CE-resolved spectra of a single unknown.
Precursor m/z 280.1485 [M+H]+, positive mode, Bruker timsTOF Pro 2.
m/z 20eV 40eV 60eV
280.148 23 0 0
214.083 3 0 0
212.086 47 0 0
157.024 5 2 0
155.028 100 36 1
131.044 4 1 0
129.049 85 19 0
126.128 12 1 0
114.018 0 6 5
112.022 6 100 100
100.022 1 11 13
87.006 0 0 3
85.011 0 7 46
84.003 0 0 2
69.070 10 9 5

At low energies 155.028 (C6H7N2OS+) dominates the spectrum; 112.022 (C5H6NS+) does so at high energies.
Fragments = 212.086 C9H14N3OS+, 155.028 C6H7N2OS+, 129.049 C5H9N2S+, 126.128 C8H16N+, 112.022 C5H6NS+, 100.022 C4H6NS+
Formula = C14H21N3OS
Smiles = CC(C1CC1)N(C(=O)NCCc1cscn1)C1CC1
